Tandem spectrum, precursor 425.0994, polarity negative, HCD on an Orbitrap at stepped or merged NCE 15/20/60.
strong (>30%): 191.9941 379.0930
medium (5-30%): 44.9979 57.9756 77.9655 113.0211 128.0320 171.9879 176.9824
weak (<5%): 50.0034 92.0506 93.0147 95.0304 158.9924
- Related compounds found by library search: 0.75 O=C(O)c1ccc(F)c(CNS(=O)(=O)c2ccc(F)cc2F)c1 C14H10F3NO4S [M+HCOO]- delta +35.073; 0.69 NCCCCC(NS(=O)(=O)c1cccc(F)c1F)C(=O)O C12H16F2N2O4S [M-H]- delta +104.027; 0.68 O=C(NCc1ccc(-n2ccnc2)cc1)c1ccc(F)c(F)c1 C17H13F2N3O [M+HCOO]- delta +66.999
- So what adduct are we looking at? [M+HCOO]-
- Possible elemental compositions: C11H18FN6O6P (+0.7 ppm), C18H18F2N2O3S (+1.5 ppm), C17H17FN2O7 (-2.1 ppm), C11H23Cl2FN4O5 (-4.6 ppm); 79 CHNOPSFCl formulas within 5 ppm
- Which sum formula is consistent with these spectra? C18H18F2N2O3S
- Key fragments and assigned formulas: 379.0930 C18H17F2N2O3S-, 176.9824 C6H3F2O2S-, 171.9879 C6H3FNO2S-, 113.0211 C6H3F2-, 77.9655 NO2S-
- Losses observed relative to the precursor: CH2O2 (formic acid from the adduct) to 379.0930
- Which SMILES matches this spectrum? O=C(Nc1ccccc1)C1CCN(S(=O)(=O)c2cccc(F)c2F)CC1
